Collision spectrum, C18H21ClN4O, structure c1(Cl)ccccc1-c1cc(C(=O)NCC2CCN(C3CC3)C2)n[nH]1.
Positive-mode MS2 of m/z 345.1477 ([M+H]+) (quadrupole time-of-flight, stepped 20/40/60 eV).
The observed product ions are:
big peaks (> 30 %): m/z 205.0173 345.1493
mid-size peaks (5–30 %): m/z 124.1132 150.0117 207.0333
small peaks (≤ 5 %): m/z 122.0975 149.0162 179.0376 274.0753
